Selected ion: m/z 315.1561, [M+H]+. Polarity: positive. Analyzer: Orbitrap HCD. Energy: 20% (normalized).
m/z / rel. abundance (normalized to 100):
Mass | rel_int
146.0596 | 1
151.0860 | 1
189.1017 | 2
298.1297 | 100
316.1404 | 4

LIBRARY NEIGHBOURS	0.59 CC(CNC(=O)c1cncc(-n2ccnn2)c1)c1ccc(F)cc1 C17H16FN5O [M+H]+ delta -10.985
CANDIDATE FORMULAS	C15H18N6O2 (-1.0 ppm), C12H22ClF3N4 (+1.0 ppm), C13H27ClO6 (-2.5 ppm), C10H18F4N6O (+3.2 ppm), C14H22N2O6 (+3.3 ppm); 18 CHNOPSFCl formulas within 5 ppm
FORMULA	C15H18N6O2
FRAGMENTS	298.1297 C15H16N5O2+
RDBE	10
SMILES	Cn1nncc1C(=O)N1CCN(c2ccc(C(N)=O)cc2)CC1
